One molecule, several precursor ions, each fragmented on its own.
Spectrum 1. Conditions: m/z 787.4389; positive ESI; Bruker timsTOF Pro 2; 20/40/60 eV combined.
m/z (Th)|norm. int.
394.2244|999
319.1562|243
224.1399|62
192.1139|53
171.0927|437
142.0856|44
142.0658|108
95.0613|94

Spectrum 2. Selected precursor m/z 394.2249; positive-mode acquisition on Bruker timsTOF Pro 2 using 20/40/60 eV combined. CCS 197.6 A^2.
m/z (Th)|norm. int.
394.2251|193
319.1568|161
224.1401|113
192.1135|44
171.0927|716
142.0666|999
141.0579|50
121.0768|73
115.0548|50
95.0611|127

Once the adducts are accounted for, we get 393.2158 from 787.4389 as [2M+H]+, 393.2176 from 394.2249 as [M+H]+.
formula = C22H27N5O2
fragments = from the [M+H]+ precursor, 319.1568 C19H19N4O+, 224.1401 C11H18N3O2+, 171.0927 C11H11N2+, 142.0666 C10H8N+, 95.0611 C5H7N2+
smiles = COCCN1C(=O)CC(CNCc2ccc3ncccc3c2)C1c1cnn(C)c1
